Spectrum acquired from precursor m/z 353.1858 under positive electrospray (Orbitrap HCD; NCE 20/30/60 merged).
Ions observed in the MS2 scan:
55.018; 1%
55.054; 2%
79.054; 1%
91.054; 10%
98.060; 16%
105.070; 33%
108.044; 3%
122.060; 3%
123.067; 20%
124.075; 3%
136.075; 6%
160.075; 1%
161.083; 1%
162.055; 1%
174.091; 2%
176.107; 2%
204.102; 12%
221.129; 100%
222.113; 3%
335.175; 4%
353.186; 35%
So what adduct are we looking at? [M+H]+. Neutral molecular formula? C21H24N2O3. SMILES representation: O(C)c1ccc(N2CC(CNC(=O)CCc3ccccc3)CC2=O)cc1.
